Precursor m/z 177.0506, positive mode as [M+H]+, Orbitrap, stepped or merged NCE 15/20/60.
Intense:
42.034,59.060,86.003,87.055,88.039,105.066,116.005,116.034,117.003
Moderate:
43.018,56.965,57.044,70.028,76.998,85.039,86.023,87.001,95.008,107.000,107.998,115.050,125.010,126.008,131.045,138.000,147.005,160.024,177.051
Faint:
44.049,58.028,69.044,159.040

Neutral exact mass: 176.0433
Which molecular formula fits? C5H8N2O5
What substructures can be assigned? carboxylic acid, amide, primary amine
Report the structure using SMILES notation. NC(CNC(=O)C(=O)O)C(=O)O
Name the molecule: Dencichin
Anyone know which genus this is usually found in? Lathyrus
